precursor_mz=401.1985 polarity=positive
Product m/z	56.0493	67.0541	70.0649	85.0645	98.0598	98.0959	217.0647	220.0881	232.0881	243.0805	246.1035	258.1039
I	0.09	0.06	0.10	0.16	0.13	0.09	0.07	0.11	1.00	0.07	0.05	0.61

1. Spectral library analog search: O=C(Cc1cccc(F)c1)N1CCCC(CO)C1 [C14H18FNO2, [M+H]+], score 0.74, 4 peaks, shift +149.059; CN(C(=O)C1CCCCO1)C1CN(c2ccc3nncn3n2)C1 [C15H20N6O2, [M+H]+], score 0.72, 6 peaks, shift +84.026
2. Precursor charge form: [M+H]+
3. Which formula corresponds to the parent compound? C21H25FN4O3
4. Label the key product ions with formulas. 258.1039 C14H13FN3O+, 232.0881 C12H11FN3O+, 220.0881 C11H11FN3O+, 98.0598 C5H8NO+, 85.0645 C5H9O+
5. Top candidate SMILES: COc1ccc(-c2ncnc(N3CC(N(C)C(=O)C4CCCCO4)C3)c2F)cc1
6. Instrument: Orbitrap ID-X
7. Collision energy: NCE 60
